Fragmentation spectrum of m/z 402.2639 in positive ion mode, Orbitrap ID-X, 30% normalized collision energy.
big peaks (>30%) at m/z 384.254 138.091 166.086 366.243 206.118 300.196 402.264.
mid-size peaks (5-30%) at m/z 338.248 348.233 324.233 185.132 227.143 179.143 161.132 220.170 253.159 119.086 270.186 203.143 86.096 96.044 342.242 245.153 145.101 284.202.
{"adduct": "[M+H]+", "neutral_mass": "401.2566", "fragments": "384.254 C24H34NO3+; 366.243 C24H32NO2+; 206.118 C12H16NO2+", "formula": "C24H35NO4", "groups": "lactam, ketone, alcohol", "smiles": "CC1=CC2C=C(C)C(C)C3C(CC(C)C)NC(=O)C23C(=O)C=CC(O)C(O)CC1", "name": "Aspochalasin D", "reported_from": "Aspergillus microcysticus, Aspergillus flavipes, Aspergillus neoniveus"}
